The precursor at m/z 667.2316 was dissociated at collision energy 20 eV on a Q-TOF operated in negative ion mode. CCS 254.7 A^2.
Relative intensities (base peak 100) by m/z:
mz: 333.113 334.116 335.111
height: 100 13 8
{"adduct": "[2M-H]-", "formula": "C16H19ClN4O2"}
